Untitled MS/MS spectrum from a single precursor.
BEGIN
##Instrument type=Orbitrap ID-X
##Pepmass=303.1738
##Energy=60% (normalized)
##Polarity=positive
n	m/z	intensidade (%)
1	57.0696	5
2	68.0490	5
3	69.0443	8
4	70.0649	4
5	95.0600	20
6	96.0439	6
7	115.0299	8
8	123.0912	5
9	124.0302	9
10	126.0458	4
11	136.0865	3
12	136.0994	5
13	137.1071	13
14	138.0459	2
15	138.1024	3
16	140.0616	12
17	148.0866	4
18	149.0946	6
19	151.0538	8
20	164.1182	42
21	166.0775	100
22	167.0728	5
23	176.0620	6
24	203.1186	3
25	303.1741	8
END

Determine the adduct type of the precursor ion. [M+H]+
Neutral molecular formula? C15H19FN6
Assigned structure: CC(C)c1nccc(N2CCN(c3ncc(F)cn3)CC2)n1
